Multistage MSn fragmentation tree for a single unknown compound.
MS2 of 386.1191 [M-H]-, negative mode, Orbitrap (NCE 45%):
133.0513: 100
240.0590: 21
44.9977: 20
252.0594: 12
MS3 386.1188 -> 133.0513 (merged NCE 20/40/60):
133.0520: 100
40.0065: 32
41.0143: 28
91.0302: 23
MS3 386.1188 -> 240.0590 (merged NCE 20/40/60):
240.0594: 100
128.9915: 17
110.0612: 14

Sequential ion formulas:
C19H18ClFN5O- -(C13H13ClFNO)-> C6H5N4-
1. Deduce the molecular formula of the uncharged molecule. C19H19ClFN5O
2. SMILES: O=C(NCc1ccc(F)c(Cl)c1)C1CCN(c2nnc3ccccn23)CC1
3. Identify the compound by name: N-[(3-CHLORO-4-FLUOROPHENYL)METHYL]-1-{[1,2,4]TRIAZOLO[4,3-A]PYRIDIN-3-YL}PIPERIDINE-4-CARBOXAMIDE
